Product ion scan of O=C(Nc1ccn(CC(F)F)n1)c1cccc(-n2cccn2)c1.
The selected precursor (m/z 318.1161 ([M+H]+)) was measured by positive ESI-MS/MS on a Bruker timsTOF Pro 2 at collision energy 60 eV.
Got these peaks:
| m/z | rel. int. |
|---|---|
| 233.0759 | 11 |
| 143.0607 | 74 |
| 142.0529 | 44 |
| 117.0469 | 40 |
| 116.0497 | 100 |
| 115.0545 | 9 |
| 90.0340 | 7 |
| 89.0389 | 35 |
